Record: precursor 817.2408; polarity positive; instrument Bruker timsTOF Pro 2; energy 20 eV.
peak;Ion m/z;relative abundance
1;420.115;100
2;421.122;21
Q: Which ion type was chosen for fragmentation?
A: [2M+Na]+
Q: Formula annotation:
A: C21H20FN3O2S
